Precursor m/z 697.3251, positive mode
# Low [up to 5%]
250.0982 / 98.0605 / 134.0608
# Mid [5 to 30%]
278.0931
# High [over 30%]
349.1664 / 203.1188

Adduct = [2M+H]+
Neutral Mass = 348.1586
Formula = C20H20N4O2
Precursor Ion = C40H41N8O4+
Fragments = 349.1664 C20H21N4O2+, 278.0931 C16H12N3O2+, 250.0982 C15H12N3O+, 203.1188 C12H15N2O+
Smiles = c1ccc(NCc2noc(-c3ccccc3)n2)cc1C(=O)N1CCCC1
Name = N-[(5-phenyl-1,2,4-oxadiazol-3-yl)methyl]-3-(pyrrolidine-1-carbonyl)aniline
Instrument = Bruker timsTOF Pro 2
Collision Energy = stepped 20/40/60 eV
Ccs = 252.1
